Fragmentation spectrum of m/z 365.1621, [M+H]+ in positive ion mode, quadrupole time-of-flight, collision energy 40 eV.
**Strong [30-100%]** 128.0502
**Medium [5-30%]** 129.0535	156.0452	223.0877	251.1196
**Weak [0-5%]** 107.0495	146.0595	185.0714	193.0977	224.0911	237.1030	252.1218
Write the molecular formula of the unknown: C20H20N4O3. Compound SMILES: COCc1nnc(C23CCC2CCN3C(=O)c2ccc3ccccc3n2)o1.
